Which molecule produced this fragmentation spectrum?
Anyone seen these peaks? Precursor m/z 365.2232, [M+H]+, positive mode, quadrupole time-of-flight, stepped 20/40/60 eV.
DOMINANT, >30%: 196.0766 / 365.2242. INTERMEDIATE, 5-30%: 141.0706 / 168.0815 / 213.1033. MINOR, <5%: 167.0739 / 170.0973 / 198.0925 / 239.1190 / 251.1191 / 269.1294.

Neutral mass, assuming [M+H]+: 365.2232 - 1.0073 = 364.2159 Da.
There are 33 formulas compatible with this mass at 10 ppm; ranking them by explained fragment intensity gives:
C23H28N2O2 +2.3 ppm, 100%
C16H25FN8O +6.6 ppm, 51%
C16H28N8S +0.4 ppm, 37%
C18H26F2N6 -7.6 ppm, 37%
C19H24N8 +9.7 ppm, 37%
The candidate C23H28N2O2 wins on explained fragment intensity; error +2.3 ppm, RDBE 11.
Diagnostic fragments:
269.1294 C16H17N2O2+, loss of C7H12
251.1191 C16H15N2O+, loss of C7H14O
239.1190 C15H15N2O+, loss of C8H14O
213.1033 C13H13N2O+, loss of C10H16O
196.0766 C13H10NO+, loss of C10H19NO
168.0815 C12H10N+, loss of C11H19NO2
167.0739 C12H9N+, loss of C11H20NO2
Pieces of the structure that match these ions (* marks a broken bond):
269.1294 *OCCC(*)NC(=O)c1ccc(-c2ccccc2)nc1C
213.1033 *NC(=O)c1ccc(-c2ccccc2)nc1C
196.0766 *C(=O)c1ccc(-c2ccccc2)nc1C
168.0815 *c1ccc(-c2ccccc2)nc1C
The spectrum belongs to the C23H28N2O2 compound Cc1nc(-c2ccccc2)ccc1C(=O)NC1CCOC2(CCCCC2)C1.
